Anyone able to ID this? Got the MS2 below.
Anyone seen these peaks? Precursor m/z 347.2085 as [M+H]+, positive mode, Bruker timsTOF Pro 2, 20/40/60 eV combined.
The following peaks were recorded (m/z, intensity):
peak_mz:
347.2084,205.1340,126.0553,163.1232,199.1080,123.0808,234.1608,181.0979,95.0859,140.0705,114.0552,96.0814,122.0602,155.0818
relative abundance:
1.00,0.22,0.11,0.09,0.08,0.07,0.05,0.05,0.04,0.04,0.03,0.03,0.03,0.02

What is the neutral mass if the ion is [M+H]+? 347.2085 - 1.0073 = 346.2012 Da.
Only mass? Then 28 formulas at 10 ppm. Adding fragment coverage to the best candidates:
C11H26N10OS +0.1 ppm, 100%
C18H26N4O3 +2.1 ppm, 100%
C12H27N8O2P +5.1 ppm, 100%
Result: C18H26N4O3 (+2.1 ppm, RDBE 8). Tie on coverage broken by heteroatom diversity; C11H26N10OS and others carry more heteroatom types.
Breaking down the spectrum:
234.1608 C13H20N3O+, loss of C5H7NO2
205.1340 C12H17N2O+, loss of C6H10N2O2
181.0979 C9H13N2O2+, loss of C9H14N2O
163.1232 C10H15N2+, loss of C8H12N2O3
140.0705 C7H10NO2+, loss of C11H17N3O
126.0553 C6H8NO2+, loss of C12H19N3O
123.0808 C8H11O+, loss of C10H16N4O2
114.0552 C5H8NO2+, loss of C13H19N3O
95.0859 C7H11+, loss of C11H16N4O3
Fragmentation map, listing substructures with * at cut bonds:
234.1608 *CN(*)C1CN(C(=O)CC2(C#N)CCCCC2)C1
205.1340 *C1CN(C(=O)CC2(C#N)CCCCC2)C1
126.0553 *CC(CC(*)=O)C(=O)NC
123.0808 *C(=O)CC1(*)CCCCC1
These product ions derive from CNC(=O)C1CC(=O)N(C2CN(C(=O)CC3(C#N)CCCCC3)C2)C1, molecular formula C18H26N4O3.
